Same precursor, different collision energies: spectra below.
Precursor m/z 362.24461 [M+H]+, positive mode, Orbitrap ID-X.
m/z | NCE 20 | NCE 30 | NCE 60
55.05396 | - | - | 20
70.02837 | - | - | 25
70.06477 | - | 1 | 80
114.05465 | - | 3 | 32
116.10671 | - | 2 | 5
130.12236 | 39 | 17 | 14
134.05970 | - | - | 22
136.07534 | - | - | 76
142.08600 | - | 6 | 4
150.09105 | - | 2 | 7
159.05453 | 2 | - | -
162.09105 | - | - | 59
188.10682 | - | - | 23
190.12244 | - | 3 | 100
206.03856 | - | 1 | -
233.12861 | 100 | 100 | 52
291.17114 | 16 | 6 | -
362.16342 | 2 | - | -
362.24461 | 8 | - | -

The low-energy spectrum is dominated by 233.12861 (C13H17N2O2+), the high-energy spectrum by 190.12244 (C12H16NO+).
formula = C20H31N3O3
smiles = COc1ccccc1N1CCC(NC(=O)N2CCCC2CC(C)O)CC1
